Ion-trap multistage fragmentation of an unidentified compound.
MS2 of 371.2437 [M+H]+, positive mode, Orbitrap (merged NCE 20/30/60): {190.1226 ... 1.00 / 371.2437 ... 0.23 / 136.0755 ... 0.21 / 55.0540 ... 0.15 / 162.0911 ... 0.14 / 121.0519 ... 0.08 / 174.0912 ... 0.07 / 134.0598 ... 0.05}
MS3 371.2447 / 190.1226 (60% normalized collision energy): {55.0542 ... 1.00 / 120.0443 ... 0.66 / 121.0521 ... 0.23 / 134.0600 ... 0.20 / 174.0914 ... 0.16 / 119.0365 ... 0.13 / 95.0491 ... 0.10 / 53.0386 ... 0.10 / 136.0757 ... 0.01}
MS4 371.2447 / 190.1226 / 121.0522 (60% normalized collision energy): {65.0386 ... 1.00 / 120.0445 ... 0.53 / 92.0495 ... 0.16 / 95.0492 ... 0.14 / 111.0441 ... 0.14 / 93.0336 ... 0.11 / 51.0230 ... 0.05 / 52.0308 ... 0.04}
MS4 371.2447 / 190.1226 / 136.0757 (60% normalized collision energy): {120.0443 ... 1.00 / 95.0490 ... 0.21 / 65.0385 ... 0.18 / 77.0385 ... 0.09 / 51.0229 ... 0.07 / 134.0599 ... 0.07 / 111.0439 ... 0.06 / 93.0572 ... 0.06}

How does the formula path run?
C21H31N4O2+, minus C9H15N3O gives C12H16NO+, minus C5H9 gives C7H7NO+
C21H31N4O2+, minus C9H15N3O gives C12H16NO+, minus C4H6 gives C8H10NO+
{"formula": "C21H30N4O2", "smiles": "COc1ccccc1N1CCC(NC2CC(Cn3cccn3)CC2O)CC1", "name": "rac-(1R,2R)-2-{[1-(2-methoxyphenyl)piperidin-4-yl]amino}-4-[(1H-pyrazol-1-yl)methyl]cyclopentan-1-ol"}
